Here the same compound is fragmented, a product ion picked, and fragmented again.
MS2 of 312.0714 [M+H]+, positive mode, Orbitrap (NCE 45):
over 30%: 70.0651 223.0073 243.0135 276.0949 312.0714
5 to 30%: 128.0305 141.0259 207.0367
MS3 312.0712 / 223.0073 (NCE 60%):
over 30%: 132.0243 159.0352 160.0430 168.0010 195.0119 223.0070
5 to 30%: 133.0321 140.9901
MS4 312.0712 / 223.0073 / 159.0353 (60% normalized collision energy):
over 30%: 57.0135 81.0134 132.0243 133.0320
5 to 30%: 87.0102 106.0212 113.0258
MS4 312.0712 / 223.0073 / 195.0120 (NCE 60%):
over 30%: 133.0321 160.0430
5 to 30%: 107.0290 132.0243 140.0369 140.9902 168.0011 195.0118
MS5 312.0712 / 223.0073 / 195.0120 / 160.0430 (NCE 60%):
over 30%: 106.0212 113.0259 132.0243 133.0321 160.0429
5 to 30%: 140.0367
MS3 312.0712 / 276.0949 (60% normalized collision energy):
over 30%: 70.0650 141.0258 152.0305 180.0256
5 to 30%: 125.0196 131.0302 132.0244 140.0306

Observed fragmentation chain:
C14H13ClF2N3O+, minus C4H8FN gives C10H5ClFN2O+, minus CO gives C9H5ClFN2+, minus Cl gives C9H5FN2+
C14H13ClF2N3O+, minus ClH gives C14H12F2N3O+
- Molecular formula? C14H12ClF2N3O
- Any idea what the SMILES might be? O=c1c(Cl)c(N2CCCC2)cnn1-c1ccc(F)cc1F
